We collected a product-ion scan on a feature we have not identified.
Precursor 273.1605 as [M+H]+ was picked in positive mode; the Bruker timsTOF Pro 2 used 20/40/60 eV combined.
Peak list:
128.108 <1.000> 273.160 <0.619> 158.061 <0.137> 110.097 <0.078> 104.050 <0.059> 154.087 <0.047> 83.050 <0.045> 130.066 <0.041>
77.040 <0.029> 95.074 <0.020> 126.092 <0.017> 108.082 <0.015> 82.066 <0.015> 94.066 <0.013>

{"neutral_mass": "272.1525", "precursor_ion": "C16H21N2O2+", "fragments": "158.061 C10H8NO+; 128.108 C7H14NO+; 110.097 C7H12N+", "diagnostic_ions": "77.040 = phenyl", "formula": "C16H20N2O2", "rdbe": "8", "groups": "alcohol, tertiary amine, benzene ring, piperidine", "smiles": "c1c(-c2ccccc2)noc1CN1CCC(CO)CC1"}
